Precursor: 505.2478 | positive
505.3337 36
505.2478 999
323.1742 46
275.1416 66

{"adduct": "[M+H]+", "candidate_formulas": "C25H36N4O5S (-0.2 ppm), C15H34F2N10O5S (+0.6 ppm), C18H42ClN6O4PS (-1.8 ppm), C23H43Cl2FO6 (-3.1 ppm), C23H41ClF3O4P (+4.4 ppm); 124 CHNOPSFCl formulas within 5 ppm", "formula": "C25H36N4O5S", "class": "Organoheterocyclic compounds / Quinolines and derivatives", "smiles": "CS(=O)(=O)N(C)CC(O)CN1C2CCC1CC(NC(=O)c1cc3ccccc3n(C(C)C)c1=O)C2", "name": "Velusetrag", "instrument": "Orbitrap ID-X", "collision_energy": "20% (normalized)"}
